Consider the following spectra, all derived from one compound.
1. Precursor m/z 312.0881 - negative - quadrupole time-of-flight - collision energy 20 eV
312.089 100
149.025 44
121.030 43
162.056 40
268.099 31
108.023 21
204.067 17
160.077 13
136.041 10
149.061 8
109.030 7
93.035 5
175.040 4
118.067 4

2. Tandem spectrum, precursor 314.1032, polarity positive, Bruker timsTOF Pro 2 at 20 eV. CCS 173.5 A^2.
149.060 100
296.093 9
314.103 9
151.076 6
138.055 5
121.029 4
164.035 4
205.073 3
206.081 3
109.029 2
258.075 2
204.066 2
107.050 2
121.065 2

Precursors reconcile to 313.0954 from 312.0881 as [M-H]-, 313.0959 from 314.1032 as [M+H]+.
Give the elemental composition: C17H15NO5
Annotated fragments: from the [M+H]+ precursor, 296.093 C17H14NO4+; 151.076 C9H11O2+; 149.060 C9H9O2+; 138.055 C7H8NO2+; 121.029 C7H5O2+
Enter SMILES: CC1Oc2ccccc2OC1C(=O)Nc1cccc(C(=O)O)c1
